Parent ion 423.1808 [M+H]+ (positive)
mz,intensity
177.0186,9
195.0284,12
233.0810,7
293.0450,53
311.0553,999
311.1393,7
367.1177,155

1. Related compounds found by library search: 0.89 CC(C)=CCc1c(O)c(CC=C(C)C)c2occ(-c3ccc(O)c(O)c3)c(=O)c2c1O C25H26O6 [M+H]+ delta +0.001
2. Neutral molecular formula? C25H26O6
3. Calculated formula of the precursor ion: C25H27O6+
4. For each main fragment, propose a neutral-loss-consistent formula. 367.1177 C21H19O6+; 311.0553 C17H11O6+; 293.0450 C17H9O5+
5. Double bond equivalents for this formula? 13
6. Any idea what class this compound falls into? Isoflavonoids / Isoflavans
7. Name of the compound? 8-prenylluteone
8. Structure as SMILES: CC(C)=CCc1c(O)c(CC=C(C)C)c2occ(-c3ccc(O)cc3O)c(=O)c2c1O
9. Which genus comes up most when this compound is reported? Erythrina
10. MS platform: Orbitrap ID-X
11. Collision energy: 30% (normalized)
